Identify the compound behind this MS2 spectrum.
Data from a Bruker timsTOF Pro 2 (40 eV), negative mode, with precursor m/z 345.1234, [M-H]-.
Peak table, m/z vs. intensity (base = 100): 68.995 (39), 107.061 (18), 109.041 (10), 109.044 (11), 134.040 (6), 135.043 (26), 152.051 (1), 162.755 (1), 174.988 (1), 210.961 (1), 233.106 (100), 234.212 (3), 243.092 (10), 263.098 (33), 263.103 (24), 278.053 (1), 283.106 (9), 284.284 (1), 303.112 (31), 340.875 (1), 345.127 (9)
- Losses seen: C2H2O (ketene) to 303.112
- What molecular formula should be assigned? C16H18F4N2O2
- SMILES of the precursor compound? CC(=O)N1CC(NC(=O)c2ccc(C)c(F)c2)CCC1C(F)(F)F
